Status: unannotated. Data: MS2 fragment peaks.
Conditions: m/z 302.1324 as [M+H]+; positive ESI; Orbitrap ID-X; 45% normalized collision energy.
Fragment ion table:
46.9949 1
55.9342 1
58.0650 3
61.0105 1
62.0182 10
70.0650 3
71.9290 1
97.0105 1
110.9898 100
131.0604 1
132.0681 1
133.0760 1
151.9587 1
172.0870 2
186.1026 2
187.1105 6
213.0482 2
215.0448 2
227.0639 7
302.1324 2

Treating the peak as [M+H]+ leaves a neutral of 302.1324 - 1.0073 = 301.1251 Da.
Got 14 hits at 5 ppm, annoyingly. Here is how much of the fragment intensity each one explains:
C16H19N3OS +0.8 ppm, 97%
C13H20FN3O2S -3.0 ppm, 88%
C14H24NO2PS -4.7 ppm, 82%
Fragment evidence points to C16H19N3OS; deviation +0.8 ppm, 9 rings plus double bonds.
Fragment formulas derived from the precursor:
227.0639 C13H11N2S+, loss of C3H9NO
187.1105 C11H13N3+, loss of C5H7OS
110.9898 C5H3OS+, loss of C11H17N3
70.0650 C4H8N+, loss of C12H12N2OS
This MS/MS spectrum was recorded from N1(C)CCN(c2ccccc2NC(=O)c2cccs2)CC1, which has the formula C16H19N3OS.
